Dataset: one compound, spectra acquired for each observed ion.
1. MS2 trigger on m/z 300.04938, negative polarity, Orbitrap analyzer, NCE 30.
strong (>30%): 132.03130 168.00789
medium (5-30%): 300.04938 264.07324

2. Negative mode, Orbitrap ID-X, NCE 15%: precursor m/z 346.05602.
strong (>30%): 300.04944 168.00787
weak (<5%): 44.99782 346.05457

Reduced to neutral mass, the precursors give 301.0567 from 300.04938 as [M-H]-, 301.0578 from 346.05602 as [M+HCOO]-.
Question: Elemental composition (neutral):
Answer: C10H12ClN5O4
Question: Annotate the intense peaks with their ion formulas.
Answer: from the [M+HCOO]- precursor, 300.04944 C10H11ClN5O4-; 168.00787 C5H3ClN5-
Question: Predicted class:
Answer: Purine nucleosides
Question: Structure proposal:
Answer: Nc1nc(Cl)nc2c1ncn2C1OC(CO)C(O)C1O
Question: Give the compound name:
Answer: 2-Chloroadenosine
Question: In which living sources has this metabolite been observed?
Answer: Ophiocordyceps sinensis
